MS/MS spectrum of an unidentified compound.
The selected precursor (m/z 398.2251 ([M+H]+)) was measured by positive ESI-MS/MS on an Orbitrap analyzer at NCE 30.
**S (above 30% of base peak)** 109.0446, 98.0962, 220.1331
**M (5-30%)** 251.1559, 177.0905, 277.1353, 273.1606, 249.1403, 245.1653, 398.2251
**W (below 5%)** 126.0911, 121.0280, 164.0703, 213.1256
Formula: C23H28FN3O2
Smiles: CC1(C(=O)NCc2ccc(F)cc2)CCCN(C(=O)NCCc2ccccc2)C1
Name: N3-[(4-FLUOROPHENYL)METHYL]-3-METHYL-N1-(2-PHENYLETHYL)PIPERIDINE-1,3-DICARBOXAMIDE
